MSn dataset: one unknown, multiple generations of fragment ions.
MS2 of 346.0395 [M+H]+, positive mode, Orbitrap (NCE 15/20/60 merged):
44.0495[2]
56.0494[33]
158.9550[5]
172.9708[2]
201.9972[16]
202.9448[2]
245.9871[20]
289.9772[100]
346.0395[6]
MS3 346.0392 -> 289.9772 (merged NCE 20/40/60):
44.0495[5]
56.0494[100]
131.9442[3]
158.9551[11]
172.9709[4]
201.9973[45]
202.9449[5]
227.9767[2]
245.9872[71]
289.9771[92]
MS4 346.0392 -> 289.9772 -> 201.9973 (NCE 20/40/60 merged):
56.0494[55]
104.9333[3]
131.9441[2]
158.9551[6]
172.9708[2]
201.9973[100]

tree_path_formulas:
C12H17BrN3O4+ -(C4H8)-> C8H9BrN3O4+ -(C2O4)-> C6H9BrN3+
1. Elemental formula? C12H16BrN3O4
2. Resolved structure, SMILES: CC(C)(C)OC(=O)N1CCn2c(nc(Br)c2C(=O)O)C1
